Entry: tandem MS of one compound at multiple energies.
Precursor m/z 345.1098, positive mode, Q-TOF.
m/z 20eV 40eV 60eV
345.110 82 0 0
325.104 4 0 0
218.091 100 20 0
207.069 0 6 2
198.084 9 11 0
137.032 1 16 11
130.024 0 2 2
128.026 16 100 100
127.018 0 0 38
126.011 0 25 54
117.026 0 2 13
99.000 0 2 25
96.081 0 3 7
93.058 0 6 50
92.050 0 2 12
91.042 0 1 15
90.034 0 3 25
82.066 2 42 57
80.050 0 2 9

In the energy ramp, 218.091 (C9H11F3N3+) starts as the base peak and 128.026 (C6H7ClN+) ends as it.
Adduct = [M+H]+
Fragments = 218.091 C9H11F3N3+, 198.084 C9H10F2N3+, 137.032 C4H4F3N2+, 128.026 C6H7ClN+, 126.011 C6H5ClN+, 117.026 C4H3F2N2+, 92.050 C6H6N+, 90.034 C6H4N+
Formula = C15H16ClF3N4
Smiles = FC(F)(F)c1cnc(C2CCN(Cc3cncc(Cl)c3)CC2)[nH]1
